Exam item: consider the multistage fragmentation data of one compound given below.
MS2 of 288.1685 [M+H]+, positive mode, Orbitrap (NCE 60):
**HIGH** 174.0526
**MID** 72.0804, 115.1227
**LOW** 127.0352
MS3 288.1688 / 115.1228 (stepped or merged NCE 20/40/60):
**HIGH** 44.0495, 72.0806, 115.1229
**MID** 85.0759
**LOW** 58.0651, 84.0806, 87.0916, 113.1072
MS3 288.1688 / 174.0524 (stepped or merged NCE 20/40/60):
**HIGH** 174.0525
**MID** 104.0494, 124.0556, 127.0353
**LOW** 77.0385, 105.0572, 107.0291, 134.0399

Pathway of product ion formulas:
C14H21F3N3+, minus C8H6F3N gives C6H15N2+
C14H21F3N3+, minus C6H14N2 gives C8H7F3N+
formula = C14H20F3N3
smiles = CCN1CCN(Cc2ccc(N)cc2C(F)(F)F)CC1
